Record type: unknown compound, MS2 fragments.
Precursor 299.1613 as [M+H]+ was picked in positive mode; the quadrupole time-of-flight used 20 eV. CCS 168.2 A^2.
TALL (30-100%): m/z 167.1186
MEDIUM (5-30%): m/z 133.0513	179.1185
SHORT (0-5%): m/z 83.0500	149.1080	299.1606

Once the [M+H]+ adduct is accounted for, M = 299.1613 - 1.0073 = 298.1540 Da.
Taking C15H18N6O from the 27 candidates at 10 ppm (-0.6 ppm error, RDBE 10).
Can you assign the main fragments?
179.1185 C10H15N2O+, loss of C5H4N4
167.1186 C9H15N2O+, loss of C6H4N4
149.1080 C9H13N2+, loss of C6H6N4O
133.0513 C6H5N4+, loss of C9H14N2O
Proposed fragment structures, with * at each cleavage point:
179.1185 *CC1CCOC1c1cnn(CC)c1
167.1186 *C1CCOC1c1cnn(CC)c1
133.0513 *CNc1nccnc1C#N
Final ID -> CCn1cc(C2OCCC2CNc2nccnc2C#N)cn1 | C15H18N6O
